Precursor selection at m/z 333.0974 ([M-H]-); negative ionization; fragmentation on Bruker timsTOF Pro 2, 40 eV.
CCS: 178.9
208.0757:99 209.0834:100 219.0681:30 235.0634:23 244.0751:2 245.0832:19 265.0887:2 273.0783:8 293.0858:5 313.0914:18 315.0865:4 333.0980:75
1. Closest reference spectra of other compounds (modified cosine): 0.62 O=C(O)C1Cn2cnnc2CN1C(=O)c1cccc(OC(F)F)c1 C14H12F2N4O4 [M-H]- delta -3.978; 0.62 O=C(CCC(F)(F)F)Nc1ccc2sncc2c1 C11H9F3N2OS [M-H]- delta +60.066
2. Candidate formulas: C15H20F2O4S (-1.1 ppm), C16H13F3N4O (+1.6 ppm), C18H19FO3S (+2.3 ppm), C9H24FN4O2PS2 (-4.7 ppm), C10H15F5N4O3 (-5.3 ppm); 82 CHNOPSFCl formulas within 10 ppm
3. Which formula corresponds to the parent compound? C16H13F3N4O
4. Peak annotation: 315.0865 C16H10F3N4-; 313.0914 C16H11F2N4O-; 293.0858 C16H10FN4O-; 273.0783 C16H9N4O-; 245.0832 C15H9N4-; 235.0634 C13H7N4O-; 219.0681 C13H7N4-; 209.0834 C12H9N4-
5. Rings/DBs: 11
6. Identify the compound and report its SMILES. FC(F)(F)CCC(=O)Nc1ccc2[nH]c(-c3ccccn3)nc2c1
7. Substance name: 4,4,4-trifluoro-N-[2-(pyridin-2-yl)-1H-1,3-benzodiazol-5-yl]butanamide
